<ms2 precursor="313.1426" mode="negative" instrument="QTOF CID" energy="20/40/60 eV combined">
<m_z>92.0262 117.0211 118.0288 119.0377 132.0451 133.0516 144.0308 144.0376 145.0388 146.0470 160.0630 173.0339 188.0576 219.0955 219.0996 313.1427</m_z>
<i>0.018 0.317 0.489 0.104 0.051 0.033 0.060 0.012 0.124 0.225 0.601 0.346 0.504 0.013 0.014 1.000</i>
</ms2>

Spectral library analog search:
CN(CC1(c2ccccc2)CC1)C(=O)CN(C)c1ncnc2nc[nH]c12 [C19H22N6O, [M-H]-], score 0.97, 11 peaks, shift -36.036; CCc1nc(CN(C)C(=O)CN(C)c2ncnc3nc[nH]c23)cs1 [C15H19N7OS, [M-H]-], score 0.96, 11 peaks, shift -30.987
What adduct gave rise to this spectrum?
[M-H]-
Possible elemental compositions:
C17H21F3O2 (+1.6 ppm), C15H18N6O2 (+2.4 ppm), C12H22ClF3N4 (+4.4 ppm), C12H24F2N2O3S (+7.3 ppm), C23H19F (+8.9 ppm); 41 CHNOPSFCl formulas within 10 ppm
Composition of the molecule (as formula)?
C15H18N6O2
Looking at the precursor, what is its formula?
C15H17N6O2-
Annotated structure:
Cc1occc1CN(C)C(=O)CN(C)c1ncnc2nc[nH]c12
Identify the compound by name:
N-methyl-2-[methyl(7H-purin-6-yl)amino]-N-[(2-methylfuran-3-yl)methyl]acetamide
